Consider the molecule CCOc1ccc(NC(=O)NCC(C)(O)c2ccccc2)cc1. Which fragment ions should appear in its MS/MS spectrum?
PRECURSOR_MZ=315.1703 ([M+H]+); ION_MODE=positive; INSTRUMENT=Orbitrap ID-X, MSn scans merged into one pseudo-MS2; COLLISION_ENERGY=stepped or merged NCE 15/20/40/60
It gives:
{"ms2": [[56.0493, 9, "C3H6N+"], [65.0385, 8, "C5H5+"], [89.0384, 11, "C7H5+"], [91.0541, 46, "C7H7+"], [115.0541, 46, "C9H7+"], [117.0697, 56, "C9H9+"], [134.0962, 100, "C9H12N+"], [297.1597, 62, "C18H21N2O2+"]]}
